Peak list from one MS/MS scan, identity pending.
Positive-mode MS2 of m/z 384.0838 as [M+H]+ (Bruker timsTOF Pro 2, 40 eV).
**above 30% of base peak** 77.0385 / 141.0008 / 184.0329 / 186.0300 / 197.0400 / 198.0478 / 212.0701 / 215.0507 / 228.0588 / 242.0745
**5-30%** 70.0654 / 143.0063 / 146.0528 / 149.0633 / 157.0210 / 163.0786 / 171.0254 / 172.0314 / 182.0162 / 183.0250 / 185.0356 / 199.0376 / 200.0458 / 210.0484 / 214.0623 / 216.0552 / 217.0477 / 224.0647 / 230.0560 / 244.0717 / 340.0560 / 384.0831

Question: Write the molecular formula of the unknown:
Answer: C18H19ClFNO3S
Question: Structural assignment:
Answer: O=S(=O)(CCN1CCOC(c2ccc(F)c(Cl)c2)C1)c1ccccc1
